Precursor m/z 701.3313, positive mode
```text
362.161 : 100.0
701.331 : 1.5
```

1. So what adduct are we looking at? [2M+Na]+
2. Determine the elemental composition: C17H26ClN3O2
3. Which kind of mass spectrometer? Bruker timsTOF Pro 2
4. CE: 20/40/60 eV combined
5. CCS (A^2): 262.2
